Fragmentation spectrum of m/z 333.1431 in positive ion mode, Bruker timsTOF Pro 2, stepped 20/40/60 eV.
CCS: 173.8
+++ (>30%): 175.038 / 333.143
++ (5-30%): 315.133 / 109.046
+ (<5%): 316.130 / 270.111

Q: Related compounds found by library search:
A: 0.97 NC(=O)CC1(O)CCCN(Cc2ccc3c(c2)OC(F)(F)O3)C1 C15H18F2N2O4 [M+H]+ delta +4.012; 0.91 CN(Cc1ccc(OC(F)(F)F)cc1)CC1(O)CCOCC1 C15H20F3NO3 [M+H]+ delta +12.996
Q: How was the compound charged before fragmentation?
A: [M+H]+
Q: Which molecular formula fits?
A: C15H19F3N2O3
Q: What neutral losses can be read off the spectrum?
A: H2O (water) to 315.133
Q: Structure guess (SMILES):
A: NC(=O)CC1(O)CCCN(Cc2ccc(OC(F)(F)F)cc2)C1
